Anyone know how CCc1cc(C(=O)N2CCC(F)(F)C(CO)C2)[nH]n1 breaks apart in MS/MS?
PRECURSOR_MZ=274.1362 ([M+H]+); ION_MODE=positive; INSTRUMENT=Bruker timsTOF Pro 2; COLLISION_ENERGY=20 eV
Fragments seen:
114.072[77] (C6H9FN+)|123.056[994] (C6H7N2O+)|134.078[93] (C6H10F2N+)|152.086[145]|224.120[78]|234.124[48] (C12H16N3O2+)|274.137[1000] (C12H18F2N3O2+)
